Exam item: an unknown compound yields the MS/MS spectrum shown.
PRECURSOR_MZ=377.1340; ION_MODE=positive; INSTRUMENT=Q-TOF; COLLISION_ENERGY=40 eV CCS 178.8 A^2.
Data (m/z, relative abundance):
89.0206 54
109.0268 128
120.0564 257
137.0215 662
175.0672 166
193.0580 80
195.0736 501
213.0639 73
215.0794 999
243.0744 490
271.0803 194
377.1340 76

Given [M+H]+, one obtains M = 377.1340 - 1.0073 = 376.1267 Da.
Taking C17H15F3N6O from the 129 candidates at 10 ppm (+2.1 ppm error, RDBE 12).
Top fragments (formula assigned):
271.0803 C11H10F3N4O+, loss of C6H6N2
215.0794 C10H10F3N2+, loss of C7H6N4O
213.0639 C10H8F3N2+, loss of C7H8N4O
193.0580 C7H8F3N2O+, loss of C10H8N4
109.0268 C4H4F3+, loss of C13H12N6O
89.0206 C4H3F2+, loss of C13H13FN6O
The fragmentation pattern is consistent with c1nc(-c2noc(C3(C(F)(F)F)CCN(c4ccccn4)C3)n2)ncc1C, formula C17H15F3N6O.
